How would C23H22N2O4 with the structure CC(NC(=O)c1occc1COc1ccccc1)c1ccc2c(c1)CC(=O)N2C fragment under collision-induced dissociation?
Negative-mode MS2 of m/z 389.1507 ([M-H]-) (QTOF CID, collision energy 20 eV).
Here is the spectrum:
93.034:28[C6H5O-] 172.077:100[C11H10NO-] 216.067:18[C12H10NO3-] 295.109:23[C17H15N2O3-] 389.150:84[C23H21N2O4-]
CCS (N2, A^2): 204.3
